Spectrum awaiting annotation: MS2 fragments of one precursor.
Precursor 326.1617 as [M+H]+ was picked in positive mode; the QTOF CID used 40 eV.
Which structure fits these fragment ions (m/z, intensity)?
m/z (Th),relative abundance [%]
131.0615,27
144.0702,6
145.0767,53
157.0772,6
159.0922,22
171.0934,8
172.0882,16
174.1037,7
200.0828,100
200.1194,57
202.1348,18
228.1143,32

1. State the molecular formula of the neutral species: C17H19N5O2
2. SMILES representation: c1(N2CCCN(C(=O)NCc3ccon3)CC2)ccccc1C#N
